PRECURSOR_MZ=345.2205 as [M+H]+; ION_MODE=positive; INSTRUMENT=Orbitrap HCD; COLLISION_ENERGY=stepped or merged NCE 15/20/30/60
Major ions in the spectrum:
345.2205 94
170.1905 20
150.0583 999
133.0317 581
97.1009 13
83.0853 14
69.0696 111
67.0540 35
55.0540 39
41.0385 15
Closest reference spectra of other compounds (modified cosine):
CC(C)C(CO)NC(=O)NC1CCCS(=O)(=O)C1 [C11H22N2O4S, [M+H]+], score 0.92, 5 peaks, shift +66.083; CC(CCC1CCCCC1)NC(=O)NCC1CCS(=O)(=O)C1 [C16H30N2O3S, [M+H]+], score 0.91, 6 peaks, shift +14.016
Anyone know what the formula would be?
C17H32N2O3S
Which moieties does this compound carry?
sulfone; urea
SMILES:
O=C(NCC1CCC(CCCC)CC1)NCC1CCS(=O)(=O)C1
